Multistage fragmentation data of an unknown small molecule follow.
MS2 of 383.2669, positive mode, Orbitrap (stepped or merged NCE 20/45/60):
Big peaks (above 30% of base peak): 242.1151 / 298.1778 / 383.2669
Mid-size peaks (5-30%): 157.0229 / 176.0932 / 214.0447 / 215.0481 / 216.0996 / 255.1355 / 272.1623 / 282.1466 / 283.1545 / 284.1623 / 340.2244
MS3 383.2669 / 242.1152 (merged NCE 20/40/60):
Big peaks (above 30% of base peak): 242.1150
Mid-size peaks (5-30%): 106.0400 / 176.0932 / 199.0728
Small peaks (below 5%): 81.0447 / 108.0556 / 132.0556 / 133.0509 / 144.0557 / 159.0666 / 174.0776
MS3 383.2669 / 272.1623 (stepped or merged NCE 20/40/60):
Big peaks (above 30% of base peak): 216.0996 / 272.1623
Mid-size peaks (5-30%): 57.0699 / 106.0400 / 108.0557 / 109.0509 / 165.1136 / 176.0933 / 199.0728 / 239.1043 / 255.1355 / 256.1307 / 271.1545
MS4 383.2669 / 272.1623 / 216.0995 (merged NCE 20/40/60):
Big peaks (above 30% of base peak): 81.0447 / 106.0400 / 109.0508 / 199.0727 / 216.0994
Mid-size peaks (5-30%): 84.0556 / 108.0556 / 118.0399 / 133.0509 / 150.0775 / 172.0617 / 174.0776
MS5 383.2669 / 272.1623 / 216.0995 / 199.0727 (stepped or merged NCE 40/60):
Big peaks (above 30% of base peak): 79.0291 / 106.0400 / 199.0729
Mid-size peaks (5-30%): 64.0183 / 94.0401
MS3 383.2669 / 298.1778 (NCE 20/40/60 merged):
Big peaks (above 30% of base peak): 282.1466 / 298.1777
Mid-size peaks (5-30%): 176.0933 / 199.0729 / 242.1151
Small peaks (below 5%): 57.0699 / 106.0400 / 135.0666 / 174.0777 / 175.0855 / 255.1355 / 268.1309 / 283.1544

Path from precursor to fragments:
C20H31N8+, minus C9H19N gives C11H12N7+
C20H31N8+, minus C7H13N gives C13H18N7+, minus C4H8 gives C9H10N7+, minus H3N gives C9H7N6+
C20H31N8+, minus C5H11N gives C15H20N7+
Adduct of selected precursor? [M+H]+
State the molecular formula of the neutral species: C20H30N8
Compound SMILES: CC(C)C1CN(c2nc(Nc3cc(C(C)(C)C)[nH]n3)c3cc[nH]c3n2)CCN1
Proposed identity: spastazoline
